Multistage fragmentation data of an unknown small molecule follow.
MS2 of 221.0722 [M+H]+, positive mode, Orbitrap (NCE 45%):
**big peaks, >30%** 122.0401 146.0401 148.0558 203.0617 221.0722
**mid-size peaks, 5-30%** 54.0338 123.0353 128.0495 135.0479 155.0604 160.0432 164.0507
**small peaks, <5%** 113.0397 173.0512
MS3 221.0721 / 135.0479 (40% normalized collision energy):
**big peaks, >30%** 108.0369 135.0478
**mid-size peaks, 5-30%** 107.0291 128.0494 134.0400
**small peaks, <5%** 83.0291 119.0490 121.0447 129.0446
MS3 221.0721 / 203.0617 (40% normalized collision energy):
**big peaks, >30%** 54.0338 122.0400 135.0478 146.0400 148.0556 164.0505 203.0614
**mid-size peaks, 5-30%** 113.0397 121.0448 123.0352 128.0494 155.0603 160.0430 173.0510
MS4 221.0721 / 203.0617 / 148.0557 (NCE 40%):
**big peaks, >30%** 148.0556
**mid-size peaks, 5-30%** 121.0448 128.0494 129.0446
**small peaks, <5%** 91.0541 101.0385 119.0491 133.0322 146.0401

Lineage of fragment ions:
C11H10FN2O2+, minus H2O gives C11H8FN2O+, minus C2HNO gives C9H7FN+
Formula: C11H9FN2O2
Smiles: Cc1cn(-c2ccc(F)cc2)nc1C(=O)O
